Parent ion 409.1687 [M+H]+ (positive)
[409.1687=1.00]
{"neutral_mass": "408.1620", "formula": "C22H24N4O2S", "instrument": "Orbitrap ID-X", "collision_energy": "NCE 20"}
